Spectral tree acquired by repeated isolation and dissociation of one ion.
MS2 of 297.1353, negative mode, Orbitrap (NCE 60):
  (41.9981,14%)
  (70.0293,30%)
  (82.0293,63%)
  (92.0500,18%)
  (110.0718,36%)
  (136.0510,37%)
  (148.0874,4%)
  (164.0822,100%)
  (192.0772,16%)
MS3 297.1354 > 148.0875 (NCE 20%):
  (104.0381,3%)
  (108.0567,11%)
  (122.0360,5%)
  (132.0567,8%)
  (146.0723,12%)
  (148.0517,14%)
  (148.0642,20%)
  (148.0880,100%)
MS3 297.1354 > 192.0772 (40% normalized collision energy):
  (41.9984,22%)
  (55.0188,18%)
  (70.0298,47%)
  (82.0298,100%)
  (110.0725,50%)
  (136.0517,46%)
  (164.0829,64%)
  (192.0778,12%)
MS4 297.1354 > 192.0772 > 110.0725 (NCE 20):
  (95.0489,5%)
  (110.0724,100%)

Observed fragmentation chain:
C16H17N4O2- -(C8H7NO2)-> C8H10N3-
C16H17N4O2- -(C7H7N)-> C9H10N3O2- -(C4H2O2)-> C5H8N3-
adduct: [M-H]-
formula: C16H18N4O2
smiles: Cc1n[nH]c(C)c1NC(=O)C1CC(=O)N(c2ccccc2)C1
